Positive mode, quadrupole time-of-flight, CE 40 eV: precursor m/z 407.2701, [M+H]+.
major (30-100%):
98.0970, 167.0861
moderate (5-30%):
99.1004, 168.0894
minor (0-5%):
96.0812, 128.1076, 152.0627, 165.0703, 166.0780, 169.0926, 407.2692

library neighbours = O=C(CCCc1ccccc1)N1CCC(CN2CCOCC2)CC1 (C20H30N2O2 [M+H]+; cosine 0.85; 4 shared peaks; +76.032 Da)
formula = C26H34N2O2
fragments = 167.0861 C13H11+; 165.0703 C13H9+; 98.0970 C6H12N+
rdbe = 11
smiles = CC1CN(CC2CCN(C(=O)C(c3ccccc3)c3ccccc3)CC2)CC(C)O1
name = 1-{4-[(2,6-dimethylmorpholin-4-yl)methyl]piperidin-1-yl}-2,2-diphenylethan-1-one
